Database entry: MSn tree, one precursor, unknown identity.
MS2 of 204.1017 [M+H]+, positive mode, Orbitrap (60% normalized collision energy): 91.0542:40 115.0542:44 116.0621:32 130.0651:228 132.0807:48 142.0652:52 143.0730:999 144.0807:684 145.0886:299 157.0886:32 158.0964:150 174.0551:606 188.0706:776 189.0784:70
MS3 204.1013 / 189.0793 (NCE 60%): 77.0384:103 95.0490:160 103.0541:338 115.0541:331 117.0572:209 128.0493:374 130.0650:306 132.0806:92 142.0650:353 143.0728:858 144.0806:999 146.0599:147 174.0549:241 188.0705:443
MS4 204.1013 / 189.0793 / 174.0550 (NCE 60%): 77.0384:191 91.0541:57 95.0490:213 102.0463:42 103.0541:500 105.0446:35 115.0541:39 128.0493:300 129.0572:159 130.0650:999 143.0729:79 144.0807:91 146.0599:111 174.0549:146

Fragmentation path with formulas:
C12H14NO2+, minus CH3 gives C11H11NO2+, minus CH3 gives C10H8NO2+
- Formula: C12H13NO2
- Identify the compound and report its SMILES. CC1=Nc2cccc(C(=O)O)c2C1(C)C
